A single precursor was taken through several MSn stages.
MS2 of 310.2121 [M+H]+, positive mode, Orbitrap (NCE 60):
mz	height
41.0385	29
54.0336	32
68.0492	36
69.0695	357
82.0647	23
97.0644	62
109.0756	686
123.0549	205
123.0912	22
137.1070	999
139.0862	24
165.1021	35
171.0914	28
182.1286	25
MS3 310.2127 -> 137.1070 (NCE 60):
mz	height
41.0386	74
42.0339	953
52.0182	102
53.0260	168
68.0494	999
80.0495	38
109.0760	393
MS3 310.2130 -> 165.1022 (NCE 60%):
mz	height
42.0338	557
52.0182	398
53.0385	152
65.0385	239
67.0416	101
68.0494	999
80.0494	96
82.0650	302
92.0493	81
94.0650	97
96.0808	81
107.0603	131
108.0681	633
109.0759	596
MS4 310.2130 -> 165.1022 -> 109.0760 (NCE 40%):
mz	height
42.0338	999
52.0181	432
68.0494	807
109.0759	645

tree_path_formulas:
C16H28N3O3+ -(C8H15NO3)-> C8H13N2+
C16H28N3O3+ -(C7H15NO2)-> C9H13N2O+ -(C3H4O)-> C6H9N2+
formula: C16H27N3O3
smiles: CCn1nc(C)c(CC(=O)NC(C)(C)CCC(=O)OC)c1C
